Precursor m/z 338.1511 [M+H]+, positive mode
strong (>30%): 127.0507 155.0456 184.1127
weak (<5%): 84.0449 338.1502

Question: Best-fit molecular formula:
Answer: C19H19N3O3
Question: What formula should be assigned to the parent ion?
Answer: C19H20N3O3+
Question: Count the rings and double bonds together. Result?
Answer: 12
Question: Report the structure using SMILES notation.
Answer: CN(C(=O)CN1CCC(=O)NC1=O)c1ccccc1-c1ccccc1
Question: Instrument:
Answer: Bruker timsTOF Pro 2
Question: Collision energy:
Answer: 20 eV
Question: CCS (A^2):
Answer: 176.2
